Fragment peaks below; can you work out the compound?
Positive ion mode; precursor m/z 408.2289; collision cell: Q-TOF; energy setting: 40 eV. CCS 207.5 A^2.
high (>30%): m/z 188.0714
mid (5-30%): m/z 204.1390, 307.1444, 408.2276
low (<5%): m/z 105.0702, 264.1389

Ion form [M+H]+; neutral M computed as 408.2289 - 1.0073 = 407.2216.
Against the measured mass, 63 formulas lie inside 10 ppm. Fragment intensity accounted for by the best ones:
C17H29N9OS +0.1 ppm, 99%
C24H29N3O3 +1.8 ppm, 100%
C19H30ClN7O +3.9 ppm, 99%
C17H26FN9O2 +5.6 ppm, 100%
Equal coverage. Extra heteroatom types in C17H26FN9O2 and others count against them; C24H29N3O3 stands (+1.8 ppm, RDBE 12).
How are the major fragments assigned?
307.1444 C19H19N2O2+, loss of C5H11NO
204.1390 C13H18NO+, loss of C11H12N2O2
188.0714 C11H10NO2+, loss of C13H20N2O
105.0702 C8H9+, loss of C16H21N3O3
Solution: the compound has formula C24H29N3O3 and SMILES O=C1CCCc2cc(C(=O)NCc3ccccc3CN3CCC(O)CC3)ccc2N1.
